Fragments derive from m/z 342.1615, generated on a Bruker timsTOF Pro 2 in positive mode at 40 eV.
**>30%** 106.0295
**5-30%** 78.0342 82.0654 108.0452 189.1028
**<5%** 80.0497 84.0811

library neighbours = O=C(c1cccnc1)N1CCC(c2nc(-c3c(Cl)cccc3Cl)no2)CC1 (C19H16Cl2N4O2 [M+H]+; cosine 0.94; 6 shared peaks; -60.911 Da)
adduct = [M+H]+
formula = C19H20FN3O2
fragments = 189.1028 C11H13N2O+, 84.0811 C5H10N+, 82.0654 C5H8N+, 78.0342 C5H4N+
name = N-(4-fluorophenyl)-N-methyl-1-(pyridine-3-carbonyl)piperidine-2-carboxamide
smiles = CN(C(=O)C1CCCCN1C(=O)c1cccnc1)c1ccc(F)cc1
